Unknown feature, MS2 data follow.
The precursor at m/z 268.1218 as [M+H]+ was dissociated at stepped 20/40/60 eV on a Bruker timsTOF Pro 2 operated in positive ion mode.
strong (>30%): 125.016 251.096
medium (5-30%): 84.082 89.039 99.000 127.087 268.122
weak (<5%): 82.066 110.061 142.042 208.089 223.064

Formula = C13H18ClN3O
Smiles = NC(=O)N1CCC(NCc2ccccc2Cl)CC1
